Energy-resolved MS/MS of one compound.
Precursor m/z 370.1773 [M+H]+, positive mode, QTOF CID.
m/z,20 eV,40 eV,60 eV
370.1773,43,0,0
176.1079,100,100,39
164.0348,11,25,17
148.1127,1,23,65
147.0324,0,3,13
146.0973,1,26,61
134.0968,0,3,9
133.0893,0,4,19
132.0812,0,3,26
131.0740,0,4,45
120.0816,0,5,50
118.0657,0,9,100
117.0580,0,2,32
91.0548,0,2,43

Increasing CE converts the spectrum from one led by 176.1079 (C11H14NO+) to one led by 118.0657 (C8H8N+).
FRAGMENTS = 176.1079 C11H14NO+, 164.0348 C8H6NO3+, 148.1127 C10H14N+, 147.0324 C8H5NO2+, 146.0973 C10H12N+, 133.0893 C9H11N+, 132.0812 C9H10N+, 131.0740 C9H9N+
FORMULA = C20H23N3O4
SMILES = Cc1ccc(C(=O)N(C)Cc2ccccc2N2CCOCC2)cc1[N+](=O)[O-]
NAME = N,4-dimethyl-N-{[2-(morpholin-4-yl)phenyl]methyl}-3-nitrobenzamide
